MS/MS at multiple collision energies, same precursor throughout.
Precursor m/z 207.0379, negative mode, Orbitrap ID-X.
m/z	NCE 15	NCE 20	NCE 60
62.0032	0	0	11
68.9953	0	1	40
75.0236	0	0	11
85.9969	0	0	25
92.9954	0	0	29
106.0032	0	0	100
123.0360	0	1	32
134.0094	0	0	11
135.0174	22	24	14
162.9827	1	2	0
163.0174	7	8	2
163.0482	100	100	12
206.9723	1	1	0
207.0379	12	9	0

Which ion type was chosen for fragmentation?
[M-H]-
MS2 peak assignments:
163.0482 C6H6F3N2-, 135.0174 C4H2F3N2-, 134.0094 C4HF3N2-, 123.0360 C6H4FN2-, 68.9953 CF3-
Formula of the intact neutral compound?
C7H7F3N2O2
Any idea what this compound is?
1-ethyl-3-(trifluoromethyl)-1h-pyrazole-4-carboxylic acid
Which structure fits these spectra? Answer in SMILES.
CCn1cc(C(=O)O)c(C(F)(F)F)n1
